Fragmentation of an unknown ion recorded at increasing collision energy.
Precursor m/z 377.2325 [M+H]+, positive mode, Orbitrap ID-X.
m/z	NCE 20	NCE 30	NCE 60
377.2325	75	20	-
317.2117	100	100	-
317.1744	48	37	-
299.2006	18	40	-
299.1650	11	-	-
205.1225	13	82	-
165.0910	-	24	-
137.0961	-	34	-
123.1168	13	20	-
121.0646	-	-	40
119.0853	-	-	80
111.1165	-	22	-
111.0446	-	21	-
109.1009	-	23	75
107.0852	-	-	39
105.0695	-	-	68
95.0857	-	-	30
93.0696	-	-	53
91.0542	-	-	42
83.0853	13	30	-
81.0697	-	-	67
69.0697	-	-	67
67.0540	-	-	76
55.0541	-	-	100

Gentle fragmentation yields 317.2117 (C20H29O3+) as the main ion, while stronger fragmentation makes 55.0541 (C4H7+) the main ion.
1. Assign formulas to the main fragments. 317.2117 C20H29O3+, 317.1744 C19H25O4+, 299.2006 C20H27O2+, 299.1650 C19H23O3+, 205.1225 C13H17O2+, 165.0910 C10H13O2+, 137.0961 C9H13O+, 123.1168 C9H15+
2. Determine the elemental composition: C22H32O5
3. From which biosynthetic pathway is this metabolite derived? Terpenoids > Diterpenoids
4. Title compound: 16-Acetoxy-6-oxo-7,13-labdadien-15-oic acid
5. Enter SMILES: CC(=O)OCC(=CC(=O)O)CCC1C(C)=CC(=O)C2C(C)(C)CCCC12C
